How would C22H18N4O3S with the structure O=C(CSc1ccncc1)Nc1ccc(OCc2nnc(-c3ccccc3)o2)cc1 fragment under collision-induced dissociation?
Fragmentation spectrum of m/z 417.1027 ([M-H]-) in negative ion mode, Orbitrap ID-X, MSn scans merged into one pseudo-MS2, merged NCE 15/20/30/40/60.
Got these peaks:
41.9984 (82) <CNO->
56.9803 (26) <C2HS->
78.0349 (343) <C5H4N->
106.0299 (240) <C6H4NO->
110.0070 (924) <C5H4NS->
110.9910 (27)
123.9985 (22)
134.0247 (999) <C7H4NO2->
135.9988 (39) <C7H4OS->
137.0066 (382) <C7H5OS->
138.0144 (52)
138.9859 (36)
258.0468 (968) <C13H10N2O2S->
